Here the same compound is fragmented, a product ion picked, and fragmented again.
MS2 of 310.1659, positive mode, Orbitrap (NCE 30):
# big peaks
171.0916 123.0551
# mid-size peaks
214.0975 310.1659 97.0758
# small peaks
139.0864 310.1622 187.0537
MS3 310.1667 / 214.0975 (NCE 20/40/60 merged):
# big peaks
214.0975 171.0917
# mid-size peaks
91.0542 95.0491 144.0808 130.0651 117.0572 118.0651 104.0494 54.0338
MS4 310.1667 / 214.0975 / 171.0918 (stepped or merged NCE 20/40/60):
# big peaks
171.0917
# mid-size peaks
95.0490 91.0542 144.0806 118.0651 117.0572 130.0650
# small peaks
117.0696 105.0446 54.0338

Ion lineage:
C17H20N5O+, minus C5H8N2 gives C12H12N3O+, minus CHNO gives C11H11N2+
Adduct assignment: [M+H]+
Predicted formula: C17H19N5O
Predicted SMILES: Cc1cc(C(=O)NCCc2ccn(-c3ccccc3)n2)n(C)n1
